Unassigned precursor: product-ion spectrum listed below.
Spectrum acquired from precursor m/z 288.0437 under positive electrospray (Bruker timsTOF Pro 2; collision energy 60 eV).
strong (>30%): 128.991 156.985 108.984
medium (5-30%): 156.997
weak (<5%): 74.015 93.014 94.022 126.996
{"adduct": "[M+H]+", "formula": "C12H11ClFNO4", "smiles": "O=C(O)C1COCCN1C(=O)c1ccc(Cl)cc1F"}
